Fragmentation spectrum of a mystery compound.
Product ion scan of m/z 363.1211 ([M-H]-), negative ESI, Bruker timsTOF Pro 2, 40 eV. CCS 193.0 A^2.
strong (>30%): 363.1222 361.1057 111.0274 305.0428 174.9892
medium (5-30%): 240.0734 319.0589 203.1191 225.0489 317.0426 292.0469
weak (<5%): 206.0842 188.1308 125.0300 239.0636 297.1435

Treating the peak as [M-H]- leaves a neutral of 363.1211 + 1.0073 = 364.1284 Da.
114 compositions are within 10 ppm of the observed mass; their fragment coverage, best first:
C18H24N2O2S2 +1.3 ppm, 97%
C16H18F2N6S +0.6 ppm, 93%
C12H23F3N2O5S +1.1 ppm, 90%
C9H26FN6O2PS2 +0.9 ppm, 88%
Most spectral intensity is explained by C18H24N2O2S2; it sits at +1.3 ppm with RDBE 8.
Peak-by-peak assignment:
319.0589 C15H15N2O2S2-, loss of C3H8
305.0428 C14H13N2O2S2-, loss of C4H10
292.0469 C14H14NO2S2-, loss of C4H9N
174.9892 C6H7O2S2-, loss of C12H16N2
111.0274 C6H7S-, loss of C12H16N2O2S
Give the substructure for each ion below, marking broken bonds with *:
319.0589 *CN1Cc2cccc(NS(=O)(=O)c3ccc(CC)s3)c2C1
305.0428 *N1Cc2cccc(NS(=O)(=O)c3ccc(CC)s3)c2C1
292.0469 *Cc1cccc(NS(=O)(=O)c2ccc(CC)s2)c1C*
174.9892 *S(=O)(=O)c1ccc(CC)s1
Verdict: CCCCN1Cc2cccc(NS(=O)(=O)c3ccc(CC)s3)c2C1 (formula C18H24N2O2S2).
